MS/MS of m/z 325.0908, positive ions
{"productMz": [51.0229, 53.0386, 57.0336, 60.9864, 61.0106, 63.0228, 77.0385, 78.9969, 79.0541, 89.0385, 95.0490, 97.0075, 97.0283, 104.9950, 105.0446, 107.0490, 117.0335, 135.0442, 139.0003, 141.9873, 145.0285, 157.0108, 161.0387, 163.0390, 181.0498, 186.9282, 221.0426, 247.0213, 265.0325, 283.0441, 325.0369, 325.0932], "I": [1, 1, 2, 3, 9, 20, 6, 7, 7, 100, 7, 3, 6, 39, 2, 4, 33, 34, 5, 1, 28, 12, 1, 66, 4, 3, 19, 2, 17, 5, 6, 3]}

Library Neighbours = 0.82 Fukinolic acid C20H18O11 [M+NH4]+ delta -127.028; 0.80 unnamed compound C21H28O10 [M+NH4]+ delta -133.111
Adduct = [M+NH4]+
Formula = C9H14N3O7P
Class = Pyrimidine nucleotides
Name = [(2R,3S,5R)-3-hydroxy-5-(2-hydroxy-4-iminopyrimidin-1-yl)oxolan-2-yl]methyl dihydrogen phosphate
Smiles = Nc1ccn(C2CC(O)C(COP(=O)(O)O)O2)c(=O)n1
Main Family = Enterobacteriaceae
Instrument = Orbitrap ID-X, MSn scans merged into one pseudo-MS2
Collision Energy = NCE 20/30/40/60 merged
